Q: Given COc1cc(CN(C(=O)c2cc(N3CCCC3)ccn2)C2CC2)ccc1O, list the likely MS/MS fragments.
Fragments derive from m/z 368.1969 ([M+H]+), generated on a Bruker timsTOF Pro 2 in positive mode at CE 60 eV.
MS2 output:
tall [30-100%]:
147.0921 [C9H11N2+] 137.0601 [C8H9O2+] 122.0367
medium [5-30%]:
94.0418 120.0812 [C8H10N+] 130.0655 [C9H8N+] 119.0624 [C7H7N2+] 165.1025
short [0-5%]:
132.0687 [C8H8N2+] 105.0452 [C6H5N2+] 121.0776 [C7H9N2+] 118.0655 [C8H8N+] 91.0546 [C7H7+] 77.0392 [C6H5+] 174.1029 [C10H12N3+] 80.0500 [C5H6N+] 145.0769 [C9H9N2+]
CCS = 190.8
